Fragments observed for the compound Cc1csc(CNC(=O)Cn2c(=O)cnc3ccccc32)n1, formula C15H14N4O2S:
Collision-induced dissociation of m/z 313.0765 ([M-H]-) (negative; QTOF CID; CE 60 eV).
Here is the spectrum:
<77.0399, 215>
<102.0337, 154>
<104.0507, 45>
<117.0466, 999> = C7H5N2-
<129.0444, 161>
<131.0617, 227> = C8H7N2-
<131.0665, 105>
<132.0464, 28>
<145.0411, 892> = C8H5N2O-
Ion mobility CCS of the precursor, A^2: 172.9
